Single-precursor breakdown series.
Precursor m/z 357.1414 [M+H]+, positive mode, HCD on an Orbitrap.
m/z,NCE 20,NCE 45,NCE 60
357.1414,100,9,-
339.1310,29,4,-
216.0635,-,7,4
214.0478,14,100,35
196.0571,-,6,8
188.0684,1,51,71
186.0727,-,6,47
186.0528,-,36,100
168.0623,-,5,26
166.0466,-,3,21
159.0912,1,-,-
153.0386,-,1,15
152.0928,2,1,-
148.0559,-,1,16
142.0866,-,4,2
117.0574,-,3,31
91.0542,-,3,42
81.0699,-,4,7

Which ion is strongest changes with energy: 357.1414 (C17H20F3N2O3+) at the low end, 186.0528 (C9H7F3N+) at the high end.
- Exercise: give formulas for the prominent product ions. 339.1310 C17H18F3N2O2+, 214.0478 C10H7F3NO+, 188.0684 C9H9F3N+, 186.0528 C9H7F3N+, 168.0623 C9H8F2N+, 166.0466 C9H6F2N+, 153.0386 C8H5F2N+, 148.0559 C9H7FN+
- What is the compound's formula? C17H19F3N2O3
- Structure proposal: FC(F)(F)c1cc(C(=O)N2CCCC(CC(=O)O)C2)cc(C2CC2)n1
- Which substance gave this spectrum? 2-{1-[2-cyclopropyl-6-(trifluoromethyl)pyridine-4-carbonyl]piperidin-3-yl}acetic acid
